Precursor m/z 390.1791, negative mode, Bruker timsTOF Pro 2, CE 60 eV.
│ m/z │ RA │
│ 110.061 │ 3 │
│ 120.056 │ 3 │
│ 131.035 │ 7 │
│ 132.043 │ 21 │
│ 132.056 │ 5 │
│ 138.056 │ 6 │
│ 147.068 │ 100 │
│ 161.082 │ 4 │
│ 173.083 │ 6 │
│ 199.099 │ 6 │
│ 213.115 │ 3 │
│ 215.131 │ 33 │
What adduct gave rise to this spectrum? [M+HCOO]-
Formula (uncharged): C17H23N5O3
What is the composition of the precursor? C18H24N5O5-
Annotated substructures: ester, amide, pyridine, piperidine, pyrazole
Enter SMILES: CCOC(=O)CNC(=O)C1CCN(c2ccnc3c2cnn3C)CC1
